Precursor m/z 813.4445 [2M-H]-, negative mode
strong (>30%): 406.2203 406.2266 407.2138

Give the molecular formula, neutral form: C21H33N3O3S
MS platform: Bruker timsTOF Pro 2
CE: 20 eV
CCS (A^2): 282.8
